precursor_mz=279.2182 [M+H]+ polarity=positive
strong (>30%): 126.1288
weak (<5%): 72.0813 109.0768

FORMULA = C15H26N4O
PRECURSOR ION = C15H27N4O+
FRAGMENTS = 126.1288 C8H16N+
NAME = 2-(azepan-1-yl)-N-[2-(1-methyl-1H-imidazol-2-yl)ethyl]propanamide
SMILES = CC(C(=O)NCCc1nccn1C)N1CCCCCC1
INSTRUMENT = Bruker timsTOF Pro 2
COLLISION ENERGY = 40 eV
CCS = 169.4
